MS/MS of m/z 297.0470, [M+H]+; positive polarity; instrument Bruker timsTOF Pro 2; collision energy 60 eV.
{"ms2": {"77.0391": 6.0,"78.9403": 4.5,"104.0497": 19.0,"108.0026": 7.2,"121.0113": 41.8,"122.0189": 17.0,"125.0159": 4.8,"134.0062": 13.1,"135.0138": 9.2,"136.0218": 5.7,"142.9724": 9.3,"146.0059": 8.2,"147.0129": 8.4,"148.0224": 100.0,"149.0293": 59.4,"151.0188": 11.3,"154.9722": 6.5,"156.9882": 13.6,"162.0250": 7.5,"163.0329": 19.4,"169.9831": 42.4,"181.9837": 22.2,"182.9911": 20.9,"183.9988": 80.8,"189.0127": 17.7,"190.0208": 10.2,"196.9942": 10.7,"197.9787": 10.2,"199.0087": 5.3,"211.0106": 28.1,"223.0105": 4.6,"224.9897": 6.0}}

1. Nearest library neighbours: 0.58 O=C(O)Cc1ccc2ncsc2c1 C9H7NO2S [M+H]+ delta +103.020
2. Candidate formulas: C17H10FO2P (-1.8 ppm), C13H13ClN2O2S (+3.7 ppm), C14H11F2O3P (-5.6 ppm), C10H8F4N2O4 (-7.8 ppm); 74 CHNOPSFCl formulas within 10 ppm
3. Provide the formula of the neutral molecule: C13H13ClN2O2S
4. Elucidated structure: Cc1ccc(Cl)c2sc(NC(=O)C3(C)COC3)nc12
